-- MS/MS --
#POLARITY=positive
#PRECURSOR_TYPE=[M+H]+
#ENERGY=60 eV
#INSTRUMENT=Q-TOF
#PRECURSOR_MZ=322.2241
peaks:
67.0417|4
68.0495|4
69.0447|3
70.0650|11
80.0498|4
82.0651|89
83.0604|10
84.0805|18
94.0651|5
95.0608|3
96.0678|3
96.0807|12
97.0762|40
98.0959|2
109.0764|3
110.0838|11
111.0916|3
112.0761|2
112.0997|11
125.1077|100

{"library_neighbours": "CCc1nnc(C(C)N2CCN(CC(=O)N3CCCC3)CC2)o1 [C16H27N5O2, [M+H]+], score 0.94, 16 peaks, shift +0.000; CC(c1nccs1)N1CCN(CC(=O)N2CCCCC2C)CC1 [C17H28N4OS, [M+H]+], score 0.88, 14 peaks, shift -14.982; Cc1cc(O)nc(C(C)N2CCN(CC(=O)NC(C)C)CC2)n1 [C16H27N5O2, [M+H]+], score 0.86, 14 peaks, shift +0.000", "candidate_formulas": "C16H27N5O2 (+1.1 ppm), C16H35NOS2 (+2.5 ppm), C11H28ClN9 (+3.7 ppm), C13H31N5O2S (-9.4 ppm); 10 CHNOPSFCl formulas within 10 ppm", "formula": "C16H27N5O2", "rdbe": "6", "smiles": "CCc1nnc(C(C)N2CCN(CCC(=O)NC3CC3)CC2)o1"}
